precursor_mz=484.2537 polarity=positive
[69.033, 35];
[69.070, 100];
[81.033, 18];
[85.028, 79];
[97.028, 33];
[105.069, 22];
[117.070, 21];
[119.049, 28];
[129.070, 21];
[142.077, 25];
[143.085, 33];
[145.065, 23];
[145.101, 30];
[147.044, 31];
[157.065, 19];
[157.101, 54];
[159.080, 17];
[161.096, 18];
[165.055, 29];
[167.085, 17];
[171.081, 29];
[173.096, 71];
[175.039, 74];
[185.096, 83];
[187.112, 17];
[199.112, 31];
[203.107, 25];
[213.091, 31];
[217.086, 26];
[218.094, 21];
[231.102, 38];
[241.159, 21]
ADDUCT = [M+NH4]+
NEUTRAL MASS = 466.2203
FORMULA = C24H34O9
PRECURSOR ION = C24H38NO9+
FRAGMENTS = 231.102 C14H15O3+, 185.096 C13H13O+, 173.096 C12H13O+, 85.028 C4H5O2+, 69.070 C5H9+
CLASS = Carbohydrates and carbohydrate conjugates
SMILES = c1(C(O)C(=O)O)c(CC=C(C)C)cc(OC2OC(CO)C(O)C(O)C2O)cc1CC=C(C)C
INSTRUMENT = Orbitrap ID-X
COLLISION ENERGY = NCE 60%
